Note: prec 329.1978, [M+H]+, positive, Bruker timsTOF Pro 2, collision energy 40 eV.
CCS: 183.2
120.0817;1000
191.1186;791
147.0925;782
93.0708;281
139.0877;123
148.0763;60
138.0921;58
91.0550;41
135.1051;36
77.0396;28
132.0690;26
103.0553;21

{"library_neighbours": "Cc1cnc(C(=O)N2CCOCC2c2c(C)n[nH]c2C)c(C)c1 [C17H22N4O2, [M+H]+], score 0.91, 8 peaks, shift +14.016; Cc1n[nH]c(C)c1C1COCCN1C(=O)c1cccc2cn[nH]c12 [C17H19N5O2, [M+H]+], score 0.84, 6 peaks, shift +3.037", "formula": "C18H24N4O2", "fragments": "191.1186 C11H15N2O+; 148.0763 C9H10NO+; 147.0925 C9H11N2+; 139.0877 C7H11N2O+; 138.0921 C8H12NO+; 120.0817 C8H10N+; 91.0550 C7H7+", "rdbe": "9", "name": "3-(3,5-dimethyl-1H-pyrazol-4-yl)-4-[6-(propan-2-yl)pyridine-2-carbonyl]morpholine", "smiles": "Cc1n[nH]c(C)c1C1COCCN1C(=O)c1cccc(C(C)C)n1"}
